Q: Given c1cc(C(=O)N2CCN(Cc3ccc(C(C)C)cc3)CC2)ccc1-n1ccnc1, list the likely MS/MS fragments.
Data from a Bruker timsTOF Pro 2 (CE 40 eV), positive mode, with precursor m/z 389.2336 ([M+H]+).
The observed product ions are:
91.0548   6%
105.0704   29%
117.0700   3%
118.0782   4%
131.0859   4%
133.1018   90%
144.0686   57%
158.0841   7%
171.0561   5%
172.0633   4%
255.1252   5%
389.2346   100%
Collision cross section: 221.9
